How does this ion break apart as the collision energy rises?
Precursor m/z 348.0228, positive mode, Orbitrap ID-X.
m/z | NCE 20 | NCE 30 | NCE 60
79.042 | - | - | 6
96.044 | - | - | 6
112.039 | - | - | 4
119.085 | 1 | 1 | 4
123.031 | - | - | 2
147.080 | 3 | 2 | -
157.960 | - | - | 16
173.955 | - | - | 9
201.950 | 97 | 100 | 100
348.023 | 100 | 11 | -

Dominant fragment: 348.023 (C16H15BrNO3+) at low energy, 201.950 (C6H5BrNO2+) at high energy.
Adduct	[M+H]+
Formula	C16H14BrNO3
Name	1-(4-methylphenyl)-1-oxopropan-2-yl 5-bromopyridine-2-carboxylate
Smiles	Cc1ccc(C(=O)C(C)OC(=O)c2ccc(Br)cn2)cc1
